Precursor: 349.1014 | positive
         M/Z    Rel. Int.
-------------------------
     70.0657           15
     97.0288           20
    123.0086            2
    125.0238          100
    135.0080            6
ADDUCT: [M+H]+
FORMULA: C14H15F3N2O5
DIAGNOSTIC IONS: 70.0657 = pyrrolinium (proline/pyrrolidine immonium)
GROUPS: carboxylic acid, amide, pyrrolidine, furan, trifluoromethyl
SMILES: O=C(O)Cc1occc1C(=O)N1CCCC1C(=O)NCC(F)(F)F
INSTRUMENT: Bruker timsTOF Pro 2
COLLISION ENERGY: 60 eV
